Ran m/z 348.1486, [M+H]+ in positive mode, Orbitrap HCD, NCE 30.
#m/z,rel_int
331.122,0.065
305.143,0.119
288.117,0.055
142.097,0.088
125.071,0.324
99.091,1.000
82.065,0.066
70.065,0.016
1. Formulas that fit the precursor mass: C16H21N5O2S (-0.8 ppm), C8H23ClFN9OS (-1.6 ppm), C13H27F2NO3S2 (+3.7 ppm); 31 CHNOPSFCl formulas within 5 ppm
2. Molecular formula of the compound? C16H21N5O2S
3. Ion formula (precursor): C16H22N5O2S+
4. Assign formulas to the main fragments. 305.143 C15H21N4OS+; 142.097 C6H12N3O+; 125.071 C6H9N2O+; 99.091 C5H11N2+; 82.065 C5H8N+
5. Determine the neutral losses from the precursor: CHNO (isocyanic acid) to 305.143
6. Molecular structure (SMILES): c1(C#N)c(NC(=O)CN2CCC(NC(N)=O)C2)sc2c1CCCC2
